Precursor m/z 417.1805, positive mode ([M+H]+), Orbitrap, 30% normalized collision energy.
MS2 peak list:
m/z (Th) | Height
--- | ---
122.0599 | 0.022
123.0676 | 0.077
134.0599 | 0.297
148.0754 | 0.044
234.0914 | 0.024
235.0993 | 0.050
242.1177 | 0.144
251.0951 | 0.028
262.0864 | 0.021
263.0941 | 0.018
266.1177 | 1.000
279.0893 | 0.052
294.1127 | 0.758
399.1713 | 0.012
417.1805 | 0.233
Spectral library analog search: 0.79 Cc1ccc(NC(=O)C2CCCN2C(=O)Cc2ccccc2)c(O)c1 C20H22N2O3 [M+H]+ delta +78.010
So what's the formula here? C25H24N2O4
Assigned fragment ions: 294.1127 C18H16NO3+; 266.1177 C17H16NO2+; 134.0599 C8H8NO+
Deduced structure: COc1ccc(NC2=CC(c3cccc(OC)c3)N(c3ccc(OC)cc3)C2=O)cc1
